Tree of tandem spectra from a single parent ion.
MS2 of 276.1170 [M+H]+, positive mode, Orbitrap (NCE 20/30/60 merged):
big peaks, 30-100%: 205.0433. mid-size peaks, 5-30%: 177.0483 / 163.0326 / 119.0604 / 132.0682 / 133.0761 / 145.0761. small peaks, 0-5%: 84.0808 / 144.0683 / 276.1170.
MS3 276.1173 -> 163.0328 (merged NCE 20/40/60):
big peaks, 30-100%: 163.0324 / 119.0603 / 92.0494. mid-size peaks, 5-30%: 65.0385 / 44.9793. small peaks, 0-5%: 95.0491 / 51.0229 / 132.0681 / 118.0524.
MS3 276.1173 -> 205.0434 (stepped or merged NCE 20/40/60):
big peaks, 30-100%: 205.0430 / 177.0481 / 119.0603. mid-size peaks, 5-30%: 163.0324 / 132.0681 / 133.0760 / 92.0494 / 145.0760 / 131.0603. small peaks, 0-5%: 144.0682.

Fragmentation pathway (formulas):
C14H18N3OS+ -(C6H11NO)-> C8H7N2S+
C14H18N3OS+ -(C4H9N)-> C10H9N2OS+
Candidate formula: C14H17N3OS. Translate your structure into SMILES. CC1CN(C(=O)CSc2nc3ccccc3n2C)C1.
